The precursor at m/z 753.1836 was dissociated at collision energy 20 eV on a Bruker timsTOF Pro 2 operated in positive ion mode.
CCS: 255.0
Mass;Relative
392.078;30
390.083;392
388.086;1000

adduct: [2M+Na]+
neutral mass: 365.0965
formula: C17H20ClN3O2S
